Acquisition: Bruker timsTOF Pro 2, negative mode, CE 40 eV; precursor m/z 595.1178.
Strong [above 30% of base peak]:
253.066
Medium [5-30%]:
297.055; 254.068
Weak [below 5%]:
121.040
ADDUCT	[2M-H]-
FORMULA	C12H14N2O5S
RDBE	7
SMILES	CC1(NC(=O)c2cccc(C(=O)O)n2)CCS(=O)(=O)C1
